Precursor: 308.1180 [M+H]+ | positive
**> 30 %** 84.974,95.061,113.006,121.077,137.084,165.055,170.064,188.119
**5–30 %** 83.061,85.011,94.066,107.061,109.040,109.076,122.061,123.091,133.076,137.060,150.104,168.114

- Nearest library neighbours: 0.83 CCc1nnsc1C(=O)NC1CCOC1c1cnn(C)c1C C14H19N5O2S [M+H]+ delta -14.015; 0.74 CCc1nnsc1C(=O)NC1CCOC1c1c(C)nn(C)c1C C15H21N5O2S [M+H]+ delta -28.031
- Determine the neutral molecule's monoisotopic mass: 307.1103
- What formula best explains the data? C13H17N5O2S
- Fragment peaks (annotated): 133.076 C8H9N2+; 123.091 C7H11N2+; 122.061 C7H8NO+; 121.077 C7H9N2+; 95.061 C5H7N2+
- What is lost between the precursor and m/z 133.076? C5H9N3O2S
- Structure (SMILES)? C(C)c1nnsc1C(=O)NC1CCOC1c1cnn(C)c1
- Instrument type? Bruker timsTOF Pro 2
- Which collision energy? 40 eV
- Collision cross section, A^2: 178.0
